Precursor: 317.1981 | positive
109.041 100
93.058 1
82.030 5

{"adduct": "[M+H]+", "neutral_mass": "316.1899", "candidate_formulas": "C10H24N10S (+0.7 ppm), C17H24N4O2 (+2.8 ppm), C16H29ClN2O2 (-2.9 ppm), C16H28O6 (+7.1 ppm); 19 CHNOPSFCl formulas within 10 ppm", "formula": "C17H24N4O2", "smiles": "OCC(NC(=O)c1cnn(C(CC)CC)c1C)c1ccccn1", "instrument": "Bruker timsTOF Pro 2", "collision_energy": "60 eV", "ccs": "181.6"}
